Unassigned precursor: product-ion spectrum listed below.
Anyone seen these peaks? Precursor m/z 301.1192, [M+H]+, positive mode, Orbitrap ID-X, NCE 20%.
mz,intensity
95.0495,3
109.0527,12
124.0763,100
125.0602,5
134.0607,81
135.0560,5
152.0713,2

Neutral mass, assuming [M+H]+: 301.1192 - 1.0073 = 300.1119 Da.
Searched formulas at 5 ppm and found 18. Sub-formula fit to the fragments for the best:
C11H19F3N2O2S 0.0 ppm, 58%
C13H17FN2O5 -0.8 ppm, 100%
C9H16N8O2S +0.8 ppm, 100%
C16H16N2O4 +3.1 ppm, 100%
C14H18F2N2OS +3.8 ppm, 97%
Fragment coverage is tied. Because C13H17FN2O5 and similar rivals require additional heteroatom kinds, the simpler C16H16N2O4 is chosen (+3.1 ppm; RDBE 10).
Explained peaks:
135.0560 C7H7N2O+, loss of C9H10O3
134.0607 C8H8NO+, loss of C8H9NO3
124.0763 C7H10NO+, loss of C9H7NO3
109.0527 C6H7NO+, loss of C10H10NO3
Cleaved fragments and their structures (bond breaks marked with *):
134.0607 *N=Cc1ccc(OC)cc1
124.0763 *Nc1ccccc1OC
109.0527 *Nc1ccccc1O*
Verdict: COc1ccc(C=NOC(=O)Nc2ccccc2OC)cc1 (formula C16H16N2O4).
